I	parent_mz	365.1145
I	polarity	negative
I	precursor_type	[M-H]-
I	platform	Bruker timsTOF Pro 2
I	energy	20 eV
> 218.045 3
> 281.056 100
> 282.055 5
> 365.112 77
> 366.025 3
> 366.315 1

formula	C18H20F2N2O2S
smiles	Cc1ncsc1-c1ccc(CNC(=O)C(F)(F)C2(O)CCCC2)cc1
